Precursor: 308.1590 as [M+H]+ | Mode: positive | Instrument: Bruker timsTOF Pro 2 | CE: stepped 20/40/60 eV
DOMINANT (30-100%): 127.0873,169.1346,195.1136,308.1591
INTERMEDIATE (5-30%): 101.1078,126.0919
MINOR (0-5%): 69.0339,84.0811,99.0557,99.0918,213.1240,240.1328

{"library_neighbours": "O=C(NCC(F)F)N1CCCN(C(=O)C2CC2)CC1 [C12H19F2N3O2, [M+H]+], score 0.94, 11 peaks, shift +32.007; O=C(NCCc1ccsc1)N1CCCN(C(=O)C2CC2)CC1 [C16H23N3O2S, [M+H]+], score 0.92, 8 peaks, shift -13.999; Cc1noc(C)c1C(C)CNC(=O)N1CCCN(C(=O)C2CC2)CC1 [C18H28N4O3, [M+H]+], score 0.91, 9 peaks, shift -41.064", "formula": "C13H20F3N3O2", "fragments": "195.1136 C10H15N2O2+, 169.1346 C9H17N2O+, 127.0873 C6H11N2O+, 126.0919 C7H12NO+, 101.1078 C5H13N2+, 84.0811 C5H10N+", "smiles": "O=C(NCCC(F)(F)F)N1CCCN(C(=O)C2CC2)CC1"}
